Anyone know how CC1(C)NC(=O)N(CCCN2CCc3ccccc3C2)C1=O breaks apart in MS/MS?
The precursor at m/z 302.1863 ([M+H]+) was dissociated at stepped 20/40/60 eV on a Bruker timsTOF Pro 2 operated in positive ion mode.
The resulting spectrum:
70.0658 3
84.0447 14
113.0714 15
126.0916 3
141.0662 7
141.1028 39
169.0978 50
198.1244 3
302.1869 100
CCS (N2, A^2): 172.3
